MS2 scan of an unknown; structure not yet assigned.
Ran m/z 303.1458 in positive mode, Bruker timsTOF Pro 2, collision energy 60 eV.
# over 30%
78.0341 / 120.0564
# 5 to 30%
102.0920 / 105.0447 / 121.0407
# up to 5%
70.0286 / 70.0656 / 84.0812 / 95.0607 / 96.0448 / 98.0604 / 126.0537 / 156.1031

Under [M+H]+, neutral M equals 303.1458 - 1.0073 = 302.1385 Da.
Considering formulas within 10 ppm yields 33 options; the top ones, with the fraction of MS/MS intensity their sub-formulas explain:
C12H19FN4O4 -1.7 ppm, 100%
C15H18N4O3 +2.1 ppm, 100%
C13H23N2O4P -3.4 ppm, 100%
C10H19ClN8O +4.9 ppm, 100%
C9H19N8O2P +5.5 ppm, 100%
Rather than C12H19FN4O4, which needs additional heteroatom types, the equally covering C15H18N4O3 is selected (+2.1 ppm, RDBE 9).
MS2 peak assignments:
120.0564 C6H6N3+, loss of C9H13NO3
102.0920 C5H12NO+, loss of C10H7N3O2
78.0341 C5H4N+, loss of C10H15N3O3
70.0286 C3H4NO+, loss of C12H15N3O2
Fragment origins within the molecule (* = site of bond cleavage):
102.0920 *N1CCOCC1C
78.0341 *c1ccccn1
It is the C15H18N4O3 compound drawn as c1(-c2noc(CCC(=O)N3CCOCC3C)n2)ccccn1.
